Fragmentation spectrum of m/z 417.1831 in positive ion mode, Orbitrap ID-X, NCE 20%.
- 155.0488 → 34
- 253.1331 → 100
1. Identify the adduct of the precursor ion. [M+H]+
2. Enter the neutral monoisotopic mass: 416.1761
3. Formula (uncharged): C23H21FN6O
4. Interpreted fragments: 253.1331 C16H17N2O+, 155.0488 C11H7O+
5. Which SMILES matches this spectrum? O=C(c1cccc2ccccc12)N1CCN(Cc2nnnn2-c2cccc(F)c2)CC1
